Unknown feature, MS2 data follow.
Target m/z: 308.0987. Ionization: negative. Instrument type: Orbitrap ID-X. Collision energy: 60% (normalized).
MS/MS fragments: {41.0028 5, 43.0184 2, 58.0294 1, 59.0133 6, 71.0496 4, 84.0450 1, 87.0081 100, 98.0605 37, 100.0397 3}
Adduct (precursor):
[M-H]-
Neutral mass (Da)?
309.1060
Elemental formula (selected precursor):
C11H18NO9-
Formula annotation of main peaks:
98.0605 C5H8NO-; 87.0081 C3H3O3-; 71.0496 C4H7O-; 59.0133 C2H3O2-; 41.0028 C2HO-
What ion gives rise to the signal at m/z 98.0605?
C5H8NO-
Assign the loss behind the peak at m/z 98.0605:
C6H10O8
Any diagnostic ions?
59.0133 = acetate or sugar cross-ring ion
Formula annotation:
C11H19NO9
Ring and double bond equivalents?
3
Can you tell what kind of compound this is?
Organic oxygen compounds > Organooxygen compounds > Carbohydrates and carbohydrate conjugates
Pathway/superclass/class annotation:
Carbohydrates / Aminosugars and aminoglycosides / Aminosugars
Groups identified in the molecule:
carboxylic acid; amide; alcohol
Enter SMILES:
C1(NC(C)=O)C(O)CC(O)(C(=O)O)OC1C(O)C(O)CO
Title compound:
N-acetylneuraminic acid
